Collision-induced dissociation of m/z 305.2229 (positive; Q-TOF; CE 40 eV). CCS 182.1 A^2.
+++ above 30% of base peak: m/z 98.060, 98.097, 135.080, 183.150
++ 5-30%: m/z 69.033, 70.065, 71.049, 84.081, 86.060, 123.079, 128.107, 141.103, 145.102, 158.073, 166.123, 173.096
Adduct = [M+H]+
Formula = C18H28N2O2
Smiles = Cc1ccc(OCCCC(=O)N2CCC(N)CC2C)cc1C
